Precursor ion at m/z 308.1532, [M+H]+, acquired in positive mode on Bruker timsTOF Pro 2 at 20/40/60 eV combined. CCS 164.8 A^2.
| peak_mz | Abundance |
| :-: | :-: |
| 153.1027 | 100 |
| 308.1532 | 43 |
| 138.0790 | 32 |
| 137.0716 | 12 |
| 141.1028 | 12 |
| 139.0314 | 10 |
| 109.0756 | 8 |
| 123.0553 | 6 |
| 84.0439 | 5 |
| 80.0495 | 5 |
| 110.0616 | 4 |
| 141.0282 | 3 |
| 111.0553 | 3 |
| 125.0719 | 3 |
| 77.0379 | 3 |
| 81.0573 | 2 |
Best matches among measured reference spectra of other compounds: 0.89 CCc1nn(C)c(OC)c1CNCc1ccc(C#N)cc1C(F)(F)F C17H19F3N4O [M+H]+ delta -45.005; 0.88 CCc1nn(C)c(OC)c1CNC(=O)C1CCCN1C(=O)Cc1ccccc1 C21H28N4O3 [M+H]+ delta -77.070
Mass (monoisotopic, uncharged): 307.1451
Formula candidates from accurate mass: C16H22ClN3O (+2.6 ppm), C14H18FN5O2 (+4.8 ppm), C12H26N3O2PS (-7.9 ppm), C13H22FNO6 (+9.1 ppm); 24 CHNOPSFCl formulas within 10 ppm
What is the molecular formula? C16H22ClN3O
Product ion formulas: 153.1027 C8H13N2O+; 141.1028 C7H13N2O+; 137.0716 C7H9N2O+
SMILES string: CCc1nn(C)c(OC)c1CNCc1ccc(C)c(Cl)c1
Known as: [(3-chloro-4-methylphenyl)methyl][(3-ethyl-5-methoxy-1-methyl-1H-pyrazol-4-yl)methyl]amine
